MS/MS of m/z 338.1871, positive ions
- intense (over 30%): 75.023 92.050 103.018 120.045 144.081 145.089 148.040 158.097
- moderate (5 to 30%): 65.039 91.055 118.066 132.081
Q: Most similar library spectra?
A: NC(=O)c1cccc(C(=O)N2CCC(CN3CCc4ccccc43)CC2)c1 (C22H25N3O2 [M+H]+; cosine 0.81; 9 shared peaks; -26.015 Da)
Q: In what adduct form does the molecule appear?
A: [M+H]+
Q: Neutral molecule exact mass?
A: 337.1790
Q: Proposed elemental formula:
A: C20H23N3O2
Q: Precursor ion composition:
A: C20H24N3O2+
Q: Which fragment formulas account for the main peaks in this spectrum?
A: 148.040 C8H6NO2+; 103.018 C7H3O+; 92.050 C6H6N+
Q: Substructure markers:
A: 91.055 = benzyl/tropylium
Q: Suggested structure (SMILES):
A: CCC1CN(C)c2ccccc2CN1C(=O)c1cccc(C(N)=O)c1
Q: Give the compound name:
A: 3-(3-ethyl-1-methyl-2,3,4,5-tetrahydro-1H-1,4-benzodiazepine-4-carbonyl)benzamide
Q: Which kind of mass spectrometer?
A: Bruker timsTOF Pro 2
Q: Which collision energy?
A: 60 eV
Q: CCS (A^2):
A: 179.5
